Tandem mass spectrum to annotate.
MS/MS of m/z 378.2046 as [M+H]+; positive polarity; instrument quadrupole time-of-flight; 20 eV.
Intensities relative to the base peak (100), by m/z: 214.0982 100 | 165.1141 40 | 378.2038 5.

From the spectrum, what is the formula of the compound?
C20H23N7O
Predicted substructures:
urea, benzene ring, piperazine, pyrazole
Proposed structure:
Cc1ccc(-n2nc(NC(=O)N3CCN(c4cnccn4)CC3)cc2C)cc1
